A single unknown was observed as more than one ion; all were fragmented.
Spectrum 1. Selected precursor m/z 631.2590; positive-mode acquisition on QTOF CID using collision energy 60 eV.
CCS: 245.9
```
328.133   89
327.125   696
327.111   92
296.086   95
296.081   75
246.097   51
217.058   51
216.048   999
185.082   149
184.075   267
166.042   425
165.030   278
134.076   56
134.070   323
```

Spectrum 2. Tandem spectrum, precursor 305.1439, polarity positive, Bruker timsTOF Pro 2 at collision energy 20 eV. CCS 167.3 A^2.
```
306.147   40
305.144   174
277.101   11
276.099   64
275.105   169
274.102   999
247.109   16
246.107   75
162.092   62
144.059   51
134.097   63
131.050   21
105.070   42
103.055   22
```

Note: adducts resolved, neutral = 304.1349 from 631.2590 as [2M+Na]+; 304.1366 from 305.1439 as [M+H]+.
Neutral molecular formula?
C15H20N4OS
Major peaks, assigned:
from the [2M+Na]+ precursor, 327.125 C15H20N4NaOS+; 166.042 C5H9N3NaS+; 134.070 C5H9N3Na+
Annotated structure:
CCn1c(C)nnc1SC(Cc1ccccc1)C(=O)NC
